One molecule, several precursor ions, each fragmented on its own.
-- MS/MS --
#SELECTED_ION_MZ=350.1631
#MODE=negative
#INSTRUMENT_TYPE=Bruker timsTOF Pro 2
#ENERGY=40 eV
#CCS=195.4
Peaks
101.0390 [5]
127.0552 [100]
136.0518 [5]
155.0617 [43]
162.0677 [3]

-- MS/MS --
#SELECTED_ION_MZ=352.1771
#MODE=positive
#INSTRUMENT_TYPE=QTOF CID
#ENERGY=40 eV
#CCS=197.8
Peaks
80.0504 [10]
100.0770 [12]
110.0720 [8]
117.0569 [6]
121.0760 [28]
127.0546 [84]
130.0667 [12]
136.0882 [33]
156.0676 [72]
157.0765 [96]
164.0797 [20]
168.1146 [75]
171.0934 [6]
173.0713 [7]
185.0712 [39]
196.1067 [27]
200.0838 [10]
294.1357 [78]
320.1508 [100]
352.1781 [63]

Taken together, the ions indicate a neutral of 351.1704 from 350.1631 as [M-H]-, 351.1698 from 352.1771 as [M+H]+.
Question: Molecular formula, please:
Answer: C19H21N5O2
Question: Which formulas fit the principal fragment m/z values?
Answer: from the [M-H]- precursor, 155.0617 C10H7N2-, 136.0518 C6H6N3O-
Question: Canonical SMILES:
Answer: COCCn1nc(C)c(NC(=O)c2cnnc(-c3ccccc3)c2)c1C
